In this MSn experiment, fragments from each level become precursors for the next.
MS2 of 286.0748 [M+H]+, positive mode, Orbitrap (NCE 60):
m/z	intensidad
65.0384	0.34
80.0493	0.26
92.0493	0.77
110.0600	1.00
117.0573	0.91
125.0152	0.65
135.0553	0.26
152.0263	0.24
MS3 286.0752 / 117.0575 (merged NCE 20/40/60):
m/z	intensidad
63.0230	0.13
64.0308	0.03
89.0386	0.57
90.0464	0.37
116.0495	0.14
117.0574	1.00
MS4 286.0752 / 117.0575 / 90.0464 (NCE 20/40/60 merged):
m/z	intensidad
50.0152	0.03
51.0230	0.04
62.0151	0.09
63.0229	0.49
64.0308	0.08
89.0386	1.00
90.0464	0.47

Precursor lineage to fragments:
C15H13ClN3O+, minus C7H6ClN2O gives C8H7N+, minus CHN gives C7H6+
FORMULA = C15H12ClN3O
NAME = SIRT7 inhibitor 97491
SMILES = Nc1cccc(Nc2ncc(-c3ccc(Cl)cc3)o2)c1
